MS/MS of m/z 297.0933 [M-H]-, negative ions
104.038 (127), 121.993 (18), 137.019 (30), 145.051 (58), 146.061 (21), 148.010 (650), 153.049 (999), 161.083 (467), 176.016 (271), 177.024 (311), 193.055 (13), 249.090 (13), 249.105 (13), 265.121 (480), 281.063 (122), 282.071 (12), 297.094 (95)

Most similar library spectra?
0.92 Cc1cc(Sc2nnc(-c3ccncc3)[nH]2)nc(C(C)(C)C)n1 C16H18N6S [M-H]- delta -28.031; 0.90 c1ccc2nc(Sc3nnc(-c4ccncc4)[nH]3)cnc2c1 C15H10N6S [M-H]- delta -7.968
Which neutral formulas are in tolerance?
C14H14N6S (+1.7 ppm), C11H15FN6OS (-2.1 ppm), C13H15F5O2 (+4.5 ppm), C11H20F2N2OS2 (+6.9 ppm), C16H12F2N4 (-8.1 ppm); 42 CHNOPSFCl formulas within 10 ppm
Predicted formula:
C14H14N6S
Note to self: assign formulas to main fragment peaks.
177.024 C7H5N4S-, 176.016 C7H4N4S-, 153.049 C7H9N2S-
Which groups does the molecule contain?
pyridine, pyrimidine
SMILES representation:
CC(C)c1nccc(Sc2nnc(-c3ccncc3)[nH]2)n1
Which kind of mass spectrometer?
Bruker timsTOF Pro 2
Collision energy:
40 eV
CCS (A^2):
175.9
